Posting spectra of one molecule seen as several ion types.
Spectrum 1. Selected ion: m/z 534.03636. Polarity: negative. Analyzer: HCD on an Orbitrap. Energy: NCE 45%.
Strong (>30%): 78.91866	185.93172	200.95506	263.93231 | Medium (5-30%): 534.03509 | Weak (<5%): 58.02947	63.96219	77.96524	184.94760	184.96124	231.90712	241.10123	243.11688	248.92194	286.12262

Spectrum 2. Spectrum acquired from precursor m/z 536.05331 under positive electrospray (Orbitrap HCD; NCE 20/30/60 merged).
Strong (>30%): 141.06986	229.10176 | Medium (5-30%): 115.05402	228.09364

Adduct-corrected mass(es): 535.0436 from 534.03636 as [M-H]-, 535.0460 from 536.05331 as [M+H]+.
FORMULA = C27H22BrNO4S
FRAGMENTS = from the [M+H]+ precursor, 141.06986 C11H9+; 115.05402 C9H7+
CLASS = Phenylpropanoids and polyketides / Cinnamic acids and derivatives
SMILES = COc1ccc(Br)cc1S(=O)(=O)NC(=O)C=Cc1ccccc1Cc1ccc2ccccc2c1
